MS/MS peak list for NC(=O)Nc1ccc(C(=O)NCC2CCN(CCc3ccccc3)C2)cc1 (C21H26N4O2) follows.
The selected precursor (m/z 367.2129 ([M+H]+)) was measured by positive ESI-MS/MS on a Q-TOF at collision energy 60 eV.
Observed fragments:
strong (>30%): 120.0448 [C7H6NO+] 92.0497 [C6H6N+]
medium (5-30%): 146.0242 [C8H4NO2+] 105.0702 [C8H9+] 90.0340 [C6H4N+] 79.0542 [C6H7+] 65.0390 [C5H5+] 163.0510 [C8H7N2O2+]
